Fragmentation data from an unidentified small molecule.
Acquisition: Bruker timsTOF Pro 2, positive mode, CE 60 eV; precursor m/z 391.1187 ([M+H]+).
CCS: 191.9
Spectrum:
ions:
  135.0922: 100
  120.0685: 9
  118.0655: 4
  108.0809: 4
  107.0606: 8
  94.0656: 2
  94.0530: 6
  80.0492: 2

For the [M+H]+ case the neutral comes to 391.1187 - 1.0073 = 390.1114 Da.
formula_candidates=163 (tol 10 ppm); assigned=C16H18N6O4S; error=+1.0 ppm; rdbe=11
Fragment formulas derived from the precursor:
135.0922 C8H11N2+, loss of C8H8N4O4S
120.0685 C7H8N2+, loss of C9H11N4O4S
118.0655 C8H8N+, loss of C8H11N5O4S
107.0606 C6H7N2+, loss of C10H12N4O4S
94.0530 C5H6N2+, loss of C11H13N4O4S
Result: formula C16H18N6O4S, SMILES Cn1c(=O)[nH]c(=O)c2cc(S(=O)(=O)NCc3cn4c(n3)CCCC4)cnc21
